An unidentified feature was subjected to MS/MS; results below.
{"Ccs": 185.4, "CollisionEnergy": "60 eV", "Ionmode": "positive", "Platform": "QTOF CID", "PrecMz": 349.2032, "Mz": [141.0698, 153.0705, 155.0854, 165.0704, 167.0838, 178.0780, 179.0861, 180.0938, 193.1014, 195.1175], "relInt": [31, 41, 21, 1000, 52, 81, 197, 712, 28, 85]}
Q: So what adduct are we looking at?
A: [M+H]+
Q: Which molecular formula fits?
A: C21H24N4O
Q: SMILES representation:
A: Cc1ccc(C(NC(=O)CCCn2cncn2)c2ccccc2)cc1C
Q: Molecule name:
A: N-[(3,4-dimethylphenyl)(phenyl)methyl]-4-(1H-1,2,4-triazol-1-yl)butanamide
